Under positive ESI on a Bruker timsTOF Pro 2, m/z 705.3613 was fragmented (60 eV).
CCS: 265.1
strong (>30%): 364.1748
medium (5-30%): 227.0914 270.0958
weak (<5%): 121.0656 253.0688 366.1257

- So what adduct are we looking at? [2M+Na]+
- What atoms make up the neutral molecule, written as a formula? C18H23N5O2
- In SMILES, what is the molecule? n1cn(Cc2ccc(OC)cc2)nc1NC(=O)NC(C1CC1)C1CC1
